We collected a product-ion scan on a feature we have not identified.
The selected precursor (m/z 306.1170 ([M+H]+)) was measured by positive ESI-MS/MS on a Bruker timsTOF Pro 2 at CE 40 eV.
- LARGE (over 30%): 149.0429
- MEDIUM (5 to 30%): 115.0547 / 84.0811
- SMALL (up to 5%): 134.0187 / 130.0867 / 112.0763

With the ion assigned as [M+H]+, the free molecule has mass 306.1170 - 1.0073 = 305.1097.
Candidate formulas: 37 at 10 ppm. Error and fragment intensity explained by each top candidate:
C11H14F3N5O2 -0.8 ppm, 100%
C12H18F2N3O2P -2.4 ppm, 100%
C16H19NO3S +3.8 ppm, 100%
C8H15F4N5O3 -4.5 ppm, 100%
C13H15N5O4 -8.8 ppm, 100%
The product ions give C16H19NO3S and C13H15N5O4 the same support; formula: C16H19NO3S (+3.8 ppm, RDBE 8).
Breaking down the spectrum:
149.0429 C9H9S+, loss of C7H11NO3
130.0867 C6H12NO2+, loss of C10H8OS
115.0547 C9H7+, loss of C7H13NO3S
112.0763 C6H10NO+, loss of C10H10O2S
84.0811 C5H10N+, loss of C11H10O3S
Putative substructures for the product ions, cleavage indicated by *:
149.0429 *C1SCCc2ccccc21
130.0867 *N1CCC(C)(C(=O)O)C1
84.0811 *N1CCC(*)(C)C1
Annotation: N1(C(=O)C2SCCc3ccccc32)CCC(C)(C(=O)O)C1, C16H19NO3S
No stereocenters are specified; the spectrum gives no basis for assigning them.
